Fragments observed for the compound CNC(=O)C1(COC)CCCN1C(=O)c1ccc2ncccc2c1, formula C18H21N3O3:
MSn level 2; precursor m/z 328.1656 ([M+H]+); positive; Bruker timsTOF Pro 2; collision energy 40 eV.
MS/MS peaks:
129.0580 | 999 [C9H7N+]
328.1661 | 269 [C18H22N3O3+]
156.0453 | 246 [C10H6NO+]
158.0609 | 221 [C10H8NO+]
114.0918 | 217 [C6H12NO+]
128.0501 | 54 [C9H6N+]
287.1390 | 48
199.0873 | 35 [C12H11N2O+]
Collision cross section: 184.7
